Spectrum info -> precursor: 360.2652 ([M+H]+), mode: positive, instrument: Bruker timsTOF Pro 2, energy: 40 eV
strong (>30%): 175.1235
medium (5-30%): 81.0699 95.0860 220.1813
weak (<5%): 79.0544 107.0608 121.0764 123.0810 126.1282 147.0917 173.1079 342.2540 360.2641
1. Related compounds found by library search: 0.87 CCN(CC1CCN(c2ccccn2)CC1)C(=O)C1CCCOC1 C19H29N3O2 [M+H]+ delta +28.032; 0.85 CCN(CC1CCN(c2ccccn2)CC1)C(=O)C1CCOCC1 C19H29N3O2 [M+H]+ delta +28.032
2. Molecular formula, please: C21H33N3O2
3. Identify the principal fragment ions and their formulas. 175.1235 C11H15N2+; 95.0860 C7H11+; 81.0699 C6H9+
4. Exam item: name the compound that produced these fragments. N-ethyl-2-[(1S,2R)-2-hydroxycyclohexyl]-N-{[1-(pyridin-2-yl)piperidin-4-yl]methyl}acetamide
5. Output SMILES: CCN(CC1CCN(c2ccccn2)CC1)C(=O)CC1CCCCC1O
